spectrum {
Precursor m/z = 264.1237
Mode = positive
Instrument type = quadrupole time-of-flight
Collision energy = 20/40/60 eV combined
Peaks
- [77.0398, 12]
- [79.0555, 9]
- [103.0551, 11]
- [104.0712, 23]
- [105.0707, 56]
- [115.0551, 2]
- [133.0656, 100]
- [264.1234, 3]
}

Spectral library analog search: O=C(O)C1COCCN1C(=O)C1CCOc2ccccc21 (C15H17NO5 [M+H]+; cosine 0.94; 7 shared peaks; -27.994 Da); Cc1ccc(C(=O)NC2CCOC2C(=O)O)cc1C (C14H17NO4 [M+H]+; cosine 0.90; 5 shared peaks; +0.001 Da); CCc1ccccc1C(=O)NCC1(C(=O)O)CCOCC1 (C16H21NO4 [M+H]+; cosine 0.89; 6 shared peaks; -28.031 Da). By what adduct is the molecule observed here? [M+H]+. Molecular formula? C14H17NO4. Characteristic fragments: 77.0398 = phenyl. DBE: 7. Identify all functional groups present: carboxylic acid, amide, benzene ring. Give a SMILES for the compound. CCN(CC(=O)O)C(=O)C1CCOc2ccccc21. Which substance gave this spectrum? 2-[1-(3,4-dihydro-2H-1-benzopyran-4-yl)-N-ethylformamido]acetic acid.
